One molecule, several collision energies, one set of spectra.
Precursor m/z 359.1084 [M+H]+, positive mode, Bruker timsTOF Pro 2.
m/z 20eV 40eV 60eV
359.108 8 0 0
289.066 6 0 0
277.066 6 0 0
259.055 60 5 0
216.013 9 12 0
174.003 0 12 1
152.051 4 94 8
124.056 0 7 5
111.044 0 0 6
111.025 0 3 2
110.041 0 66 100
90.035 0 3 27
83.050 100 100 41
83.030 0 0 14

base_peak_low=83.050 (C5H7O+); base_peak_high=110.041 (C6H5FN+)
1. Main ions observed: 259.055 C10H12FN2O3S+; 216.013 C8H7FNO3S+; 174.003 C6H5FNO2S+; 152.051 C8H7FNO+; 110.041 C6H5FN+; 83.050 C5H7O+
2. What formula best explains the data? C15H19FN2O5S
3. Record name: N-(5-{2,9-dioxa-6-azaspiro[4.5]decane-6-sulfonyl}-2-fluorophenyl)acetamide
4. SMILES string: CC(=O)Nc1cc(S(=O)(=O)N2CCOCC23CCOC3)ccc1F
